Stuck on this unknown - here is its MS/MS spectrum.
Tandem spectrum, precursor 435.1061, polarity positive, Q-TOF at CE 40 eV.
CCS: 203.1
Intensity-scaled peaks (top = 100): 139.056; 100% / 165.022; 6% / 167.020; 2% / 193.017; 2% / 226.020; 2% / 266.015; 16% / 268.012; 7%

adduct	[M+H]+
formula	C20H20ClFN4O2S
smiles	COc1ccc(CN(C)C(=O)CSc2nnc(-c3ccccc3Cl)n2C)cc1F
